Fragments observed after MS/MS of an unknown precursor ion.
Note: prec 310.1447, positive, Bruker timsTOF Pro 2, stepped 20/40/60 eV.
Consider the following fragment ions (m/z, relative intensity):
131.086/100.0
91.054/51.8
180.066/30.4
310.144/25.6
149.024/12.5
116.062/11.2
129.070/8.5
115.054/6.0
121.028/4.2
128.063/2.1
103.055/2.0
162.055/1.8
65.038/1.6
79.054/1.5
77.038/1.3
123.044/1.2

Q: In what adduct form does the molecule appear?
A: [M+H]+
Q: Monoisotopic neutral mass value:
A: 309.1365
Q: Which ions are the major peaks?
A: 180.066 C9H10NO3+, 149.024 C8H5O3+, 131.086 C10H11+, 116.062 C9H8+, 91.054 C7H7+
Q: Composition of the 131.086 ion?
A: C10H11+
Q: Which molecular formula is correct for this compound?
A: C19H19NO3
Q: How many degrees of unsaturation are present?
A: 11
Q: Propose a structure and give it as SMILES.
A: c1(C(=O)N(C)C2CCc3ccccc3C2)ccc(C(=O)O)cc1
